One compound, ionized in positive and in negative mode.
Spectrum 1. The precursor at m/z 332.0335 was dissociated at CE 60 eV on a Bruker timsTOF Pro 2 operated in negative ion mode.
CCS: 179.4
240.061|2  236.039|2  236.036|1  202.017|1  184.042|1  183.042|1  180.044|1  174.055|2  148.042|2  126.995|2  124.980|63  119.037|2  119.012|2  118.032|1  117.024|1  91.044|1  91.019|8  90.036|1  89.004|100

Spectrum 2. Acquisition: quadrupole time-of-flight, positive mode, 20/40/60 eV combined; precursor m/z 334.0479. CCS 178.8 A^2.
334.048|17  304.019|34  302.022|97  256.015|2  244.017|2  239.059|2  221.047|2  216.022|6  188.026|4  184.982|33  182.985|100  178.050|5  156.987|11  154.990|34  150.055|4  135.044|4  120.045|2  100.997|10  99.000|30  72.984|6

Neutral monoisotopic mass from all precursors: 333.0408 from 332.0335 as [M-H]-; 333.0406 from 334.0479 as [M+H]+.
1. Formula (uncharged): C16H12ClNO5
2. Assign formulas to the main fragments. from the [M+H]+ precursor, 302.022 C15H9ClNO4+; 216.022 C12H7ClNO+; 182.985 C8H4ClO3+; 154.990 C7H4ClO2+; 99.000 C5H4Cl+
3. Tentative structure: c1(C(=O)Nc2cccc(C(=O)OC)c2)cc(Cl)c2c(c1)OCO2
